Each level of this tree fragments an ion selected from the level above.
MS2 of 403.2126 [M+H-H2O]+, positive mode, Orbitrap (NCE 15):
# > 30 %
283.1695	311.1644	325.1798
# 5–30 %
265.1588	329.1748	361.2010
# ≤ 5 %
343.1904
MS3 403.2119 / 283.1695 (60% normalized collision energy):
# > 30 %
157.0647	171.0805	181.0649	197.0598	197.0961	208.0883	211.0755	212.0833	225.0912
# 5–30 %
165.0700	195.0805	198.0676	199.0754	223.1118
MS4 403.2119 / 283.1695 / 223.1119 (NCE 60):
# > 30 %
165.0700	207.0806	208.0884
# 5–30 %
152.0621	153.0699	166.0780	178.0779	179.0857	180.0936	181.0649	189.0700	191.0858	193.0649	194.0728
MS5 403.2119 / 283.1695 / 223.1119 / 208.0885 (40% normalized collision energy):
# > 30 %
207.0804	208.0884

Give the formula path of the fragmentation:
C23H31O6+, minus C4H8O4 gives C19H23O2+, minus C3H8O gives C16H15O+, minus CH3 gives C15H12O+
What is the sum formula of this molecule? C23H32O7. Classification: Prenol lipids / Diterpenoids. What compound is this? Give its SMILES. COC(=O)C1(C)CCC(O)C2(C)c3cc(O)c(C(C)C)cc3C(O)C(OC(C)=O)C12.
